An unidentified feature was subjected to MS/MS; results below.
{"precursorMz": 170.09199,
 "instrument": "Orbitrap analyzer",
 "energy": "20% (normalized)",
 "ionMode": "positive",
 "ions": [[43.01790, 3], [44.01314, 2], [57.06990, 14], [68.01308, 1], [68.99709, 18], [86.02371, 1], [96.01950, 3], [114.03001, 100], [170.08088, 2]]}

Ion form [M+H]+; neutral M computed as 170.09199 - 1.0073 = 169.0847.
There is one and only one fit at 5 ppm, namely C7H11N3O2 (error -2.4 ppm, RDBE 4).
Assigned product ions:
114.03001 C3H4N3O2+, loss of butene (C4H8)
57.06990 C4H9+, loss of C3H3N3O2; butyl cation
Portions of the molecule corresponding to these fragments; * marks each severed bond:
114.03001 *n1cc(C(=O)O)nn1
57.06990 *C(C)(C)C
Structure: CC(C)(C)n1cc(C(=O)O)nn1 (C7H11N3O2).
Positional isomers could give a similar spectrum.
